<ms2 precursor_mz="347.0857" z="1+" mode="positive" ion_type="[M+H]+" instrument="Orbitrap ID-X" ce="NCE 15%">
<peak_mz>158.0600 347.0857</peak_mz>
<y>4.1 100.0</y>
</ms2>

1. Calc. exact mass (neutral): 346.0787
2. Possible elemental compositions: C28H10 (+0.5 ppm), C17H15FN2O3S (-0.9 ppm), C10H15N6O6P (-1.9 ppm), C17H12F6O (-2.3 ppm), C13H18ClF3O5 (-3.1 ppm); 59 CHNOPSFCl formulas within 5 ppm
3. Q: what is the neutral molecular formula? C17H15FN2O3S
4. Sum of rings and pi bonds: 11
5. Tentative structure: Cc1cc(F)ccc1S(=O)(=O)NCc1cccnc1-c1ccco1
